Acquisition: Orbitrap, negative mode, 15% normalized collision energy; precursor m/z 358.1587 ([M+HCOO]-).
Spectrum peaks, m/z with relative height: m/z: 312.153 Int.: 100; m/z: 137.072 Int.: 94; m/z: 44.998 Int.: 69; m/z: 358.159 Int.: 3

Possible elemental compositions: C15H21F2N3O2 (+1.0 ppm), C9H23N5O7 (+2.4 ppm), C20H24ClN (+2.5 ppm), C10H22ClF2N7 (+3.7 ppm); 15 CHNOPSFCl formulas within 5 ppm. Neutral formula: C15H21F2N3O2. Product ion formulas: 312.153 C15H20F2N3O2-; 137.072 C7H9N2O-. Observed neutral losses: CH2O2 (formic acid from the adduct) to 312.153. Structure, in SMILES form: CCOc1cccc(NC(=O)NC2(C)CCC(F)(F)CC2)n1.
